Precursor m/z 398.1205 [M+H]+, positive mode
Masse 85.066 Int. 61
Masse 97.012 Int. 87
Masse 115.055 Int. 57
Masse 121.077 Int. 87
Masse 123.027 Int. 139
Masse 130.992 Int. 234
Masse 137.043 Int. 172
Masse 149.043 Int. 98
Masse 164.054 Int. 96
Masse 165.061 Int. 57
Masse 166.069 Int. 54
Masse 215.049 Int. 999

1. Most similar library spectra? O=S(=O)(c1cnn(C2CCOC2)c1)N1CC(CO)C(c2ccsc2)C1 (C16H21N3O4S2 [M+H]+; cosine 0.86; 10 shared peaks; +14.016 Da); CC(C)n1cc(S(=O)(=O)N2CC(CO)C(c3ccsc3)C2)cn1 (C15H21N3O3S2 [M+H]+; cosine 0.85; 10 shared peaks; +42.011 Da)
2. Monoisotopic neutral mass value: 397.1130
3. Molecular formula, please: C17H23N3O4S2
4. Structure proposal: O=S(=O)(c1cnn(C2CCOCC2)c1)N1CC(CO)C(c2ccsc2)C1
5. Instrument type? Bruker timsTOF Pro 2
6. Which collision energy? 40 eV
7. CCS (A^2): 193.9
